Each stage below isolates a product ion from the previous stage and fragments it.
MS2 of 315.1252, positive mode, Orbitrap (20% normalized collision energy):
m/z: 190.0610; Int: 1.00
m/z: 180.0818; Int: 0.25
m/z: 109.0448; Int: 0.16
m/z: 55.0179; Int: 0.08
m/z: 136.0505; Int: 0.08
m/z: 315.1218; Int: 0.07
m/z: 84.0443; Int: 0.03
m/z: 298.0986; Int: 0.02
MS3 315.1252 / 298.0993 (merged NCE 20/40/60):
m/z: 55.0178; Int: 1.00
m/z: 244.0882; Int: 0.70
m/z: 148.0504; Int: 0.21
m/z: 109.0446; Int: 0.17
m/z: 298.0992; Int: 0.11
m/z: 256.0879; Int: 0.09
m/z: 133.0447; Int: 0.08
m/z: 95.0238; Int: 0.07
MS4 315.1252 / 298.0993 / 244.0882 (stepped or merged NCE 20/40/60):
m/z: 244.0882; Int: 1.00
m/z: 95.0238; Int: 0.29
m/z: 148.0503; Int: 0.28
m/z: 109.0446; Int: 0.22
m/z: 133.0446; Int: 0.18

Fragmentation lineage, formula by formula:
C16H16FN4O2+, minus H3N gives C16H13FN3O2+
Adduct	[M+H]+
Formula	C16H15FN4O2
Smiles	n12ccn(CCC(=O)NCc3ccc(F)cc3)c(=O)c1ccn2
